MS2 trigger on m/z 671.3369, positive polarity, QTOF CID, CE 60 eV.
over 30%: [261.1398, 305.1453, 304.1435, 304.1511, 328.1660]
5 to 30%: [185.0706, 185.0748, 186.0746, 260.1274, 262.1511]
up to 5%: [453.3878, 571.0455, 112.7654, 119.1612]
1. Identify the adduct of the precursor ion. [2M+H]+
2. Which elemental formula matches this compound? C20H21N3O2
3. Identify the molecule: N-{[3-(methoxymethyl)phenyl]methyl}-4-(5-methyl-1H-pyrazol-1-yl)benzamide
4. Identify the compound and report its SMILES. COCc1cccc(CNC(=O)c2ccc(-n3nccc3C)cc2)c1
